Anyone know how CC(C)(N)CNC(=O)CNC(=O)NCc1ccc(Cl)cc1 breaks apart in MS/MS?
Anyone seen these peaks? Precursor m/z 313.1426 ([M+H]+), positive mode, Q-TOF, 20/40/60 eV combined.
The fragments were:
129.103 100
146.129 70
72.081 47
128.119 35
313.143 30
125.016 26
155.082 19
295.132 18
296.120 16
225.043 11
172.108 8
